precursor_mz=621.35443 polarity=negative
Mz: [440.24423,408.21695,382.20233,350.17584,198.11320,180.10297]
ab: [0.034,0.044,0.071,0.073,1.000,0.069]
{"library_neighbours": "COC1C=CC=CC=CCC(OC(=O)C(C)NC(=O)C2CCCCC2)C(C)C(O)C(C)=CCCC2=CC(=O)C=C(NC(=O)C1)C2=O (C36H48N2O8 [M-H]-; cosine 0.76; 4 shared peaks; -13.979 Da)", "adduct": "[M-H]-", "neutral_mass": "622.3618", "formula": "C36H50N2O7", "fragments": "440.24423 C26H34NO5-, 408.21695 C25H30NO4-, 198.11320 C10H16NO3-, 180.10297 C10H14NO2-", "rdbe": "13", "class": "Macrolactams", "smiles": "COC1C=CC=CC=CCC(OC(=O)C(C)NC(=O)C2CCCCC2)C(C)C(O)C(C)=CCCc2cc(O)cc(c2)NC(=O)C1", "name": "Trienomycin A", "instrument": "Orbitrap ID-X", "collision_energy": "NCE 20"}
